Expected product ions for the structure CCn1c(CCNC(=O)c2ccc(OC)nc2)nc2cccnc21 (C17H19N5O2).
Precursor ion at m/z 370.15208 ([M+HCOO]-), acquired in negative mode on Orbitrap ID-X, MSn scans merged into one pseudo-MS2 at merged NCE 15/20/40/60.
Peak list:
mz,intensity,formula
41.99832,999,CNO-
44.99764,713,
50.00345,67,C3N-
76.01918,73,C5H2N-
131.04878,23,C7H5N3-
132.05648,321,C7H6N3-
151.05085,810,C7H7N2O2-
160.08773,115,C9H10N3-
324.14484,285,C17H18N5O2-
